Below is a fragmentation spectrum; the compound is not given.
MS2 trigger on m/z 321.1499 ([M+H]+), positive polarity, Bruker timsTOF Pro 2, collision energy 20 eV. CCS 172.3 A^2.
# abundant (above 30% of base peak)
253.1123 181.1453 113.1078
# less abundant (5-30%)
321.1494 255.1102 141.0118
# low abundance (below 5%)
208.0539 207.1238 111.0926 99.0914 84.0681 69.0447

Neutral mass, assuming [M+H]+: 321.1499 - 1.0073 = 320.1426 Da.
We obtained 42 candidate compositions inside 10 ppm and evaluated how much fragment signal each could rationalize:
C14H20N6OS +2.2 ppm, 100%
C12H22FN4O3P +4.0 ppm, 100%
C11H18F2N6O3 +5.6 ppm, 100%
C15H21N4O2P +7.5 ppm, 100%
Coverage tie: C14H20N6OS and C11H18F2N6O3. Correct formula C14H20N6OS, mass error +2.2 ppm, RDBE 8.
Annotated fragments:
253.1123 C11H17N4OS+, loss of C3H4N2
207.1238 C10H15N4O+, loss of C4H6N2S
181.1453 C9H17N4+, loss of C5H4N2OS
141.0118 C5H5N2OS+, loss of C9H16N4
113.1078 C6H13N2+, loss of C8H8N4OS
Answer: 4-ethyl-3-(1H-imidazol-2-yl)-N-[(1,3-thiazol-4-yl)methyl]piperazine-1-carboxamide; C14H20N6OS; CCN1CCN(C(=O)NCc2cscn2)CC1c1ncc[nH]1
